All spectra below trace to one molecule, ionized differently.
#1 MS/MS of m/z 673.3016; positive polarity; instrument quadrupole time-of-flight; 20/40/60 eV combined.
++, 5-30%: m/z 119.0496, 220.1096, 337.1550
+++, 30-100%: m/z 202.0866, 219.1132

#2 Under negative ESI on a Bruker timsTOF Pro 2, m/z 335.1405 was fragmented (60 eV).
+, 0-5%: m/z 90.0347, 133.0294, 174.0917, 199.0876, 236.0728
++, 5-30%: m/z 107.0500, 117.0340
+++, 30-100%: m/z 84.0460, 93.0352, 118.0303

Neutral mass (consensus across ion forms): 336.1472 from 673.3016 as [2M+H]+; 336.1478 from 335.1405 as [M-H]-
1. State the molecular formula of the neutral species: C20H20N2O3
2. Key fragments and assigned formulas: from the [M-H]- precursor, 118.0303 C7H4NO-, 117.0340 C8H5O-, 107.0500 C7H7O-, 93.0352 C6H5O-, 84.0460 C4H6NO-
3. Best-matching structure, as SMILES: O=C(NC1COc2ccccc21)c1cccc(CN2CCCC2=O)c1
